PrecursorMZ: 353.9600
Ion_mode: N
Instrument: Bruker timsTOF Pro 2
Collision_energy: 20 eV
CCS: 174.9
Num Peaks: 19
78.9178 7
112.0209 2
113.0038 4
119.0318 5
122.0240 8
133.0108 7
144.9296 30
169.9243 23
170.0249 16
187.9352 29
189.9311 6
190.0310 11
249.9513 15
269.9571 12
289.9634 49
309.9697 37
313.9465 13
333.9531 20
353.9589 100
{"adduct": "[M-H]-", "neutral_mass": "354.9667", "precursor_ion": "C11H8BrF3NO4-", "fragments": "333.9531 C11H7BrF2NO4-, 313.9465 C11H6BrFNO4-, 309.9697 C10H8BrF3NO2-, 289.9634 C10H7BrF2NO2-, 249.9513 C10H5BrNO2-, 187.9352 C5H3BrNO2-, 169.9243 C5HBrNO-, 144.9296 C4H2BrO-", "neutral_losses": "FH (hydrogen fluoride) to 333.9531; CO2 (carbon dioxide) to 309.9697", "diagnostic_ions": "78.9178 = bromide", "formula": "C11H9BrF3NO4", "rdbe": "6", "groups": "carboxylic acid, amide, pyrrolidine, furan, trifluoromethyl, aryl bromide", "smiles": "C(F)(F)(F)C1CN(C(=O)c2occc2Br)CC1C(=O)O"}
